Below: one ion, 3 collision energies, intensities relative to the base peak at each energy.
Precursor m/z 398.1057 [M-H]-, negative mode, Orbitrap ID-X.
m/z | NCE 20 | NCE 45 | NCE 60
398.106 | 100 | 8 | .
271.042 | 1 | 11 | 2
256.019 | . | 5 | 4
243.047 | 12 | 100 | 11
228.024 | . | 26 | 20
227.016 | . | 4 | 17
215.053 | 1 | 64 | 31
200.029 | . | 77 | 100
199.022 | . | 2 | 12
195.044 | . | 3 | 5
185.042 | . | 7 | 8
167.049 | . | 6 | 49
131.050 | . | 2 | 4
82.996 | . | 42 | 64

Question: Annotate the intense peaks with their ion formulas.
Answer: 271.042 C15H11O3S-; 243.047 C14H11O2S-; 228.024 C13H8O2S-; 227.016 C13H7O2S-; 215.053 C13H11OS-; 82.996 C4H3S-
Question: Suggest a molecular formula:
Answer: C21H21NO5S
Question: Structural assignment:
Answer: C1(C(=O)c2cccs2)=C(O)C(=O)N(CC2CCCO2)C1c1cccc(OC)c1
